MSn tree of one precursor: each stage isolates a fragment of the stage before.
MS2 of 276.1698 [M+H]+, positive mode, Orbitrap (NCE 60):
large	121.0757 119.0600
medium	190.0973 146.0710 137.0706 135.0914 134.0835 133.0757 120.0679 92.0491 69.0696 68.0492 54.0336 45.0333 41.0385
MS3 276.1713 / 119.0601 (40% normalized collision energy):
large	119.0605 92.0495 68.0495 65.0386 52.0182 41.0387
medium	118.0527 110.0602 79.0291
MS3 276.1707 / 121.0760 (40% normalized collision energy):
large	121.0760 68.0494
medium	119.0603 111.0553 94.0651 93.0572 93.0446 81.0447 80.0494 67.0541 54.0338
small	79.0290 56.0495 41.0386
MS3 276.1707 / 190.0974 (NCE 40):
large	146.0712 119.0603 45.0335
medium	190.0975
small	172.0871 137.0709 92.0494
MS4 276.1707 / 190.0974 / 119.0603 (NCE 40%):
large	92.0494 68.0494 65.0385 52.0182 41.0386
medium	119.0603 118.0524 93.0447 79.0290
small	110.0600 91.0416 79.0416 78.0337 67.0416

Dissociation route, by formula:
C15H22N3O2+, minus C8H15NO2 gives C7H7N2+
C15H22N3O2+, minus C8H13NO2 gives C7H9N2+
C15H22N3O2+, minus C5H10O gives C10H12N3O+, minus C3H5NO gives C7H7N2+
Formula: C15H21N3O2
Smiles: CCC1(C)COCCN1C(=O)c1ccnc(C2CC2)n1
